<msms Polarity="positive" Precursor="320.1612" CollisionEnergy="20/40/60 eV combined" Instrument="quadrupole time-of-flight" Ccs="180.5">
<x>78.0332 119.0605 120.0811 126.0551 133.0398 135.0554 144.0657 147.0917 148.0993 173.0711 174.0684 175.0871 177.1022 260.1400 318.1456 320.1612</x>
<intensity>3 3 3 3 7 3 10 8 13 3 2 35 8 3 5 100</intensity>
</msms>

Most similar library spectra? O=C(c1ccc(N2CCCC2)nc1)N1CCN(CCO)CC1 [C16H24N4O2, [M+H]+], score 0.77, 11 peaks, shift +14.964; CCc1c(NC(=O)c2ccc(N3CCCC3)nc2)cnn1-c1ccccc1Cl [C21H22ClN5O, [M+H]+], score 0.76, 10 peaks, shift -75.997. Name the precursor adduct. [M+H]+. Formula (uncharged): C16H21N3O4. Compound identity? methyl (2S,4R)-4-hydroxy-1-[6-(pyrrolidin-1-yl)pyridine-3-carbonyl]pyrrolidine-2-carboxylate. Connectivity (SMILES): COC(=O)C1CC(O)CN1C(=O)c1ccc(N2CCCC2)nc1.
